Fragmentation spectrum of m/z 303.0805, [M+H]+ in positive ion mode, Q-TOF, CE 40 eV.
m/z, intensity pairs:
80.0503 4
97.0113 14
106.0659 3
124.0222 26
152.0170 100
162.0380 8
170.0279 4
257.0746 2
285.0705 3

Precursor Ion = C15H15N2O3S+
Fragments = 285.0705 C15H13N2O2S+, 152.0170 C7H6NOS+, 124.0222 C6H6NS+, 106.0659 C7H8N+
Neutral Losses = H2O (water) to 285.0705
Formula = C15H14N2O3S
Rdbe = 10
Smiles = O=C(O)Cc1cccc(NC(=O)c2csc(C3CC3)n2)c1
Name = 2-[3-(2-cyclopropyl-1,3-thiazole-4-amido)phenyl]acetic acid
